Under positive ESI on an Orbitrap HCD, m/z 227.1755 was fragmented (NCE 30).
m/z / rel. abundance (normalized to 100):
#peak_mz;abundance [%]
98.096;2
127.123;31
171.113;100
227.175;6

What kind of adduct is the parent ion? [M+H]+
Formula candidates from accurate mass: C12H22N2O2 (+0.4 ppm)
Give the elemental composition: C12H22N2O2
Determine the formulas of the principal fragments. 171.113 C8H15N2O2+; 127.123 C7H15N2+
SMILES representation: CC(C)(C)OC(=O)N1CC2(CCNCC2)C1
